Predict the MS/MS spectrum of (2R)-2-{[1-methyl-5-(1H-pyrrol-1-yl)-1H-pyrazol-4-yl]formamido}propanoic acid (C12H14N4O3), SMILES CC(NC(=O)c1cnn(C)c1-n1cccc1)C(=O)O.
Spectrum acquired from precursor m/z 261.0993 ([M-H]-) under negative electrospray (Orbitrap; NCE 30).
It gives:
66.0344 100 C4H4N-
79.0297 37 C4H3N2-
261.0995 22 C12H13N4O3-
146.0720 20 C8H8N3-
114.0193 18 C4H4NO3-
64.0062 7
93.0454 7 C5H5N2-
41.9981 6 CNO-
150.0670 6 C7H8N3O-
97.0403 5
71.0134 3 C3H3O2-
